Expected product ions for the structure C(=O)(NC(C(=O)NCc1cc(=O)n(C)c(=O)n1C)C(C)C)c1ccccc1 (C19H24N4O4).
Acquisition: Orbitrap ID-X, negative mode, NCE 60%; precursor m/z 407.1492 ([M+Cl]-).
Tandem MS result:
High [>30%] at m/z 139.0507 41.9981.
Mid [5-30%] at m/z 82.0293 111.0559 160.0397 202.0866 153.0663 141.0664.
